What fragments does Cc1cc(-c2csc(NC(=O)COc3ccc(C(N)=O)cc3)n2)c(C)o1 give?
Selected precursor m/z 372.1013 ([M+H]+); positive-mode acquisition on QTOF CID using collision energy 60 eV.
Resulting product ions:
• 103.018;999
• 151.030;998
• 164.041;661
• 152.040;558
• 137.029;499
• 77.039;469
• 165.048;446
• 194.051;422
• 120.045;387
• 134.061;378
• 179.029;375
• 111.027;353
• 153.038;342
• 193.043;326
• 91.054;298
• 135.069;267
• 79.055;266
• 163.033;259
• 138.037;234
• 75.023;234
